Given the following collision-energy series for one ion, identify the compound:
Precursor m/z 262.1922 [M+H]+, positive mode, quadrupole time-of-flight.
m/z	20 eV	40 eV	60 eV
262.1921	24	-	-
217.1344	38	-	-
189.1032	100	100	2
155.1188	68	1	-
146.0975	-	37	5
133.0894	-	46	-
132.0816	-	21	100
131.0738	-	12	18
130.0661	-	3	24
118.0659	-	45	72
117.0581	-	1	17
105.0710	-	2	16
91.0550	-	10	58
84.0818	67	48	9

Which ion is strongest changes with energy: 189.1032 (C11H13N2O+) at the low end, 132.0816 (C9H10N+) at the high end.
1. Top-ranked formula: C15H23N3O
2. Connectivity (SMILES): C1CN(C(=O)NCC)CCC1Nc1ccc(C)cc1
